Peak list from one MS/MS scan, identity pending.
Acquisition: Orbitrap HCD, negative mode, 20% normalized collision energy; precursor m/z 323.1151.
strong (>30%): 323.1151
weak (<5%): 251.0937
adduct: [M-H]-
precursor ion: C17H15N4O3-
formula: C17H16N4O3
rdbe: 12
smiles: COCC(=O)Nc1ccc(-n2c(C)nc3ncccc3c2=O)cc1
